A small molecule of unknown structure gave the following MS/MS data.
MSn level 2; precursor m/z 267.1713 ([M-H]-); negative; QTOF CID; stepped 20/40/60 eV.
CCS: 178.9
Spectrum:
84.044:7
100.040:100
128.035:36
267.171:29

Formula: C14H24N2O3
Name: 2-{[2-(decahydroquinolin-1-yl)-2-oxoethyl](methyl)amino}acetic acid
Smiles: CN(CC(=O)O)CC(=O)N1CCCC2CCCCC21
